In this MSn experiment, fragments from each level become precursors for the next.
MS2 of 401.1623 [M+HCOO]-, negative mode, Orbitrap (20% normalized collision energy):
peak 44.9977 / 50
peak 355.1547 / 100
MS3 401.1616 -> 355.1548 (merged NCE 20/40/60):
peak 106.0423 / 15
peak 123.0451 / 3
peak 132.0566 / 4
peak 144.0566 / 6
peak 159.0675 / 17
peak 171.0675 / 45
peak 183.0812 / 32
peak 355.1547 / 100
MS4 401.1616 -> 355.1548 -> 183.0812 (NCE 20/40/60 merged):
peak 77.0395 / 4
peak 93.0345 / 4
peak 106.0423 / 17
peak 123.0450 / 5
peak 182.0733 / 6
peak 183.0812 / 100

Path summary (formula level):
C23H21N4O3- -(CH2O2)-> C22H19N4O- -(C9H8N4)-> C13H11O-
Formula: C22H20N4O
Smiles: Nc1ccc2ncnc(NCCc3ccc(Oc4ccccc4)cc3)c2c1
